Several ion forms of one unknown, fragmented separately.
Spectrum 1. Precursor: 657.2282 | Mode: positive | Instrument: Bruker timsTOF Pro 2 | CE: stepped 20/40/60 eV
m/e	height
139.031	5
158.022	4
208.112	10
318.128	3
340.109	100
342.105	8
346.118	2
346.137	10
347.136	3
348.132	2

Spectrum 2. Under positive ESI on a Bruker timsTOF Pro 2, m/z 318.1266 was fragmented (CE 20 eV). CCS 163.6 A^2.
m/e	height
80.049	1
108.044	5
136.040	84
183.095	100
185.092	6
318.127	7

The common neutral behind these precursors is 317.1195 from 657.2282 as [2M+Na]+, 317.1193 from 318.1266 as [M+H]+.
Question: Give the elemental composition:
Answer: C16H19N3O2S
Question: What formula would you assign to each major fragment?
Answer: from the [M+H]+ precursor, 183.095 C9H15N2S+; 136.040 C7H6NO2+; 108.044 C6H6NO+
Question: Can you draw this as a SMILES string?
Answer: Cc1csc(C2CCCN(C(=O)Cn3ccccc3=O)C2)n1
